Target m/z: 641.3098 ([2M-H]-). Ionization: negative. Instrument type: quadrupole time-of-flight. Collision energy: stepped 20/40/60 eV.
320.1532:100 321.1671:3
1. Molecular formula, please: C18H19N5O
2. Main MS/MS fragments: 320.1532 C18H18N5O-
